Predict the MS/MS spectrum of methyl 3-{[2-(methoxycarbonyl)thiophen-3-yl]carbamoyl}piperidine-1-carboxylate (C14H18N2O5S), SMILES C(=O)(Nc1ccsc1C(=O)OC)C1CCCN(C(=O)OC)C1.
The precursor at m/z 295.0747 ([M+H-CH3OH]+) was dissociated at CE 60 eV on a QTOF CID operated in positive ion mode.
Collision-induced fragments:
peak 67.054 4 (C5H7+) | peak 68.979 3 | peak 80.013 9 (C4H2NO+) | peak 82.995 2 (C4H3S+) | peak 84.081 8 (C5H10N+)
peak 95.990 14 (C4H2NS+) | peak 110.005 13 (C5H4NS+) | peak 123.986 7 (C5H2NOS+) | peak 126.002 3 (C5H4NOS+) | peak 138.001 13 (C6H4NOS+)
peak 151.980 100 (C6H2NO2S+)
